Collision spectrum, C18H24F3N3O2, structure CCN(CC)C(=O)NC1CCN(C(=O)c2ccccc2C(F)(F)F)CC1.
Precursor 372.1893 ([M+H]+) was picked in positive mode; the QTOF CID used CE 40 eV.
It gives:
72.0444 75 C3H6NO+
74.0965 27 C4H12N+
100.0761 100 C5H10NO+
145.0261 10 C7H4F3+
173.0212 62 C8H4F3O+
279.0943 15 C14H13F2N2O2+
